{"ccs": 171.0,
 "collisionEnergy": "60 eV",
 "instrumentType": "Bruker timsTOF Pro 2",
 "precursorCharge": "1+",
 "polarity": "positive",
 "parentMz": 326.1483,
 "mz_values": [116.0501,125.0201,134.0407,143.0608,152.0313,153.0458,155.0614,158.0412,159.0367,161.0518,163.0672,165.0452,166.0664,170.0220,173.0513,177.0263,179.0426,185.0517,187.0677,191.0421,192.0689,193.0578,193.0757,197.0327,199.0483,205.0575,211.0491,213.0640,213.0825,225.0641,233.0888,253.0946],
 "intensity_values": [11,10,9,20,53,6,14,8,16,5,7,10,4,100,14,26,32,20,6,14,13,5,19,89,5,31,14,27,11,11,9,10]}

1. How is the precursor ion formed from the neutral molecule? [M+H]+
2. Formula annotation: C16H18F3N3O
3. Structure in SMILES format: CCNC(=O)C1CCCN(c2ccc(C#N)cc2C(F)(F)F)C1
